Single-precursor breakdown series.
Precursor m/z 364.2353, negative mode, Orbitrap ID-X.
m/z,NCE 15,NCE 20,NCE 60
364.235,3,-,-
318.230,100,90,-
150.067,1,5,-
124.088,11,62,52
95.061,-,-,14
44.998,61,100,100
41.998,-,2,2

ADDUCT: [M+HCOO]-
FRAGMENTS: 318.230 C17H28N5O-, 124.088 C6H10N3-, 95.061 C5H7N2-
FORMULA: C17H29N5O
SMILES: C1(N2CCC(NC(=O)NCc3cc(CC)n[nH]3)CC2)CCCC1
